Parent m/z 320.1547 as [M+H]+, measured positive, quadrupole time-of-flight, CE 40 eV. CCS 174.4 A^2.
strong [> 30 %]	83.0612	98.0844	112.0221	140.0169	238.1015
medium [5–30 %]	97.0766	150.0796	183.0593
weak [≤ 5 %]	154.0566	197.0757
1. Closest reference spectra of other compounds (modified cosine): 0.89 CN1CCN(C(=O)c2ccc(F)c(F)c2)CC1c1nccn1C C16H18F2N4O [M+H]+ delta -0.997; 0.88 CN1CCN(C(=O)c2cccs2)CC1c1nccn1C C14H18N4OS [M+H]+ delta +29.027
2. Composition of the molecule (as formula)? C15H21N5OS
3. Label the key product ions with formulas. 238.1015 C11H16N3OS+, 140.0169 C6H6NOS+, 112.0221 C5H6NS+, 98.0844 C5H10N2+, 83.0612 C4H7N2+
4. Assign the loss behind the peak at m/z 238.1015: C4H6N2
5. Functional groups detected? amide, tertiary amine, piperazine, imidazole, thiazole
6. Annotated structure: CCc1ncc(C(=O)N2CCN(C)C(c3nccn3C)C2)s1
